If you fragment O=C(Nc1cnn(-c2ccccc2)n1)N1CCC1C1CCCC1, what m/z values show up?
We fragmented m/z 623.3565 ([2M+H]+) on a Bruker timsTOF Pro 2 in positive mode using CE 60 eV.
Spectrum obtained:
strong at m/z 312.1819; 204.0886; 187.0618; 98.0971.
medium at m/z 81.0702; 284.1512; 173.0825.
weak at m/z 186.0778; 161.0825; 269.1754; 295.1579.
